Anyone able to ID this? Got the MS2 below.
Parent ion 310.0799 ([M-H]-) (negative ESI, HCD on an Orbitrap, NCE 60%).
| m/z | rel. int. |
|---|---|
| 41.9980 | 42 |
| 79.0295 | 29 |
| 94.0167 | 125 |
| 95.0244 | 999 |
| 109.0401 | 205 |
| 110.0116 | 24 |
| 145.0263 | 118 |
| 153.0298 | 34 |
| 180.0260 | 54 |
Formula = C14H12F3N3O2
Name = 2-METHOXY-N-{[4-(TRIFLUOROMETHYL)PHENYL]METHYL}PYRIMIDINE-5-CARBOXAMIDE
Smiles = COc1ncc(C(=O)NCc2ccc(C(F)(F)F)cc2)cn1
